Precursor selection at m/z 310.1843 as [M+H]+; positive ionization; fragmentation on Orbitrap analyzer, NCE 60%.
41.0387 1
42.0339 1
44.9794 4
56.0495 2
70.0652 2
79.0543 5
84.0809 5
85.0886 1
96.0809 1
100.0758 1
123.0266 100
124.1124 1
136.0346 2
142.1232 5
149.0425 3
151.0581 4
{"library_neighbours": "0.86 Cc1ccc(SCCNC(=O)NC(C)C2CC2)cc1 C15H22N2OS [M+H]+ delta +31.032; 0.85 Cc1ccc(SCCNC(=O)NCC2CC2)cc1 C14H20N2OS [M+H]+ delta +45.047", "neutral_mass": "309.1763", "formula": "C17H27NO2S", "fragments": "151.0581 C9H11S+; 149.0425 C9H9S+; 142.1232 C8H16NO+; 123.0266 C7H7S+; 84.0809 C5H10N+; 79.0543 C6H7+; 44.9794 CHS+", "smiles": "Cc1ccc(SCCOCCN2CC(C)OC(C)C2)cc1"}
